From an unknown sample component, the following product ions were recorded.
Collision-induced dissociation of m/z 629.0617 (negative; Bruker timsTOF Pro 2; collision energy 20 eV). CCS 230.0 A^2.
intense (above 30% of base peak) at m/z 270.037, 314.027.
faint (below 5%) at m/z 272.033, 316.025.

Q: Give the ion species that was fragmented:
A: [2M-H]-
Q: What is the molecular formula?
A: C11H13N3O4S2
Q: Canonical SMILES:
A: Cc1cc(S(=O)(=O)N(C)c2ccn(C)n2)sc1C(=O)O
